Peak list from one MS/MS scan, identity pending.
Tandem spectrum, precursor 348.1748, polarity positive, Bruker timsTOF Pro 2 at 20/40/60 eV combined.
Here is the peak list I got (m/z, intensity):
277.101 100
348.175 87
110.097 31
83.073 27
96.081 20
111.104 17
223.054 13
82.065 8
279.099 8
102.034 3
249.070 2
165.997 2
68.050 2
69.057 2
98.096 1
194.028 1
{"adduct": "[M+H]+", "neutral_mass": "347.1667", "precursor_ion": "C18H26N3O2S+", "fragments": "277.101 C14H17N2O2S+, 111.104 C7H13N+, 110.097 C7H12N+, 102.034 C7H4N+, 96.081 C6H10N+, 83.073 C5H9N+, 82.065 C5H8N+", "neutral_losses": "C4H9N (pyrrolidine) to 277.101", "formula": "C18H25N3O2S", "rdbe": "8", "groups": "tertiary amine; nitrile; benzene ring; piperidine; pyrrolidine", "smiles": "N#Cc1ccc(S(=O)(=O)CCN2CCCC(N3CCCC3)C2)cc1"}
